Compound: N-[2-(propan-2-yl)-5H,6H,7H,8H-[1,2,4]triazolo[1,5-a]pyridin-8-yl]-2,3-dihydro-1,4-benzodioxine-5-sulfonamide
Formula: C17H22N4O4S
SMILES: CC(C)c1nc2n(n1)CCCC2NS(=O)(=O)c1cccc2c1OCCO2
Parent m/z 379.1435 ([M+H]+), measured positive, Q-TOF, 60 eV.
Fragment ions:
- W up to 5%: 70.0660 [C4H8N+]
- M 5 to 30%: 68.0503 [C4H6N+] 95.0612 [C5H7N2+] 97.0767 112.0874 [C5H10N3+] 122.0718 [C6H8N3+] 135.0445 [C8H7O2+] 148.0878 [C8H10N3+] 149.0953 179.1296 [C9H15N4+]
- S over 30%: 107.0135 [C6H3O2+] 164.1188 [C9H14N3+]
CCS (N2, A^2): 186.6
